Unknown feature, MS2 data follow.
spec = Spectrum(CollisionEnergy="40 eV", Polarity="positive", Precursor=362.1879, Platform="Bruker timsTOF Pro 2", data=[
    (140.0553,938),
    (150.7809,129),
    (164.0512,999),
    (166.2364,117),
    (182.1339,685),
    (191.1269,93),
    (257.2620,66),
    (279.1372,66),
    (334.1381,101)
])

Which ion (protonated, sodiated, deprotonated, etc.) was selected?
[M+H]+
Monoisotopic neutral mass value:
361.1802
Composition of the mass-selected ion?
C19H25FN3O3+
Write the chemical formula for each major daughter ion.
164.0512 C9H7FNO+
How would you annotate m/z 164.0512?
C9H7FNO+
m/z 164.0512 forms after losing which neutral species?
C10H18N2O2
Elemental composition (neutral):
C19H24FN3O3
Unsaturation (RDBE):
9
Which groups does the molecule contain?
amide, lactam, benzene ring, piperidine, aryl fluoride
Report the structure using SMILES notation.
CC(=O)N1CCCCC1C(=O)NC1CCCN(c2ccccc2F)C1=O
